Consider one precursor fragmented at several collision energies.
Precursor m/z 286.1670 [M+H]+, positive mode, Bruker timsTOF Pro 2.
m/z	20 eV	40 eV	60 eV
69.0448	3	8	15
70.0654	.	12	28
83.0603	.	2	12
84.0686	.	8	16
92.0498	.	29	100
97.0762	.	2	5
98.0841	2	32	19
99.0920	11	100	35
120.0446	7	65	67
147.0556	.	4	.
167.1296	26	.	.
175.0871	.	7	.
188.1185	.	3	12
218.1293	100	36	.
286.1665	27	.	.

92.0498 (C6H6N+) becomes the base peak at high energy, while 218.1293 (C12H16N3O+) holds that role at low energy.
Question: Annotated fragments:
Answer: 218.1293 C12H16N3O+, 188.1185 C11H14N3+, 167.1296 C8H15N4+, 120.0446 C7H6NO+, 99.0920 C5H11N2+, 98.0841 C5H10N2+, 92.0498 C6H6N+, 84.0686 C4H8N2+
Question: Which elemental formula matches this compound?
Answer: C15H19N5O
Question: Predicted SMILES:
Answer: C1CN(C)C(c2ncc[nH]2)CN1C(=O)Cc1cccnc1
Question: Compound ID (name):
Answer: 1-[3-(1H-imidazol-2-yl)-4-methylpiperazin-1-yl]-2-(pyridin-3-yl)ethan-1-one
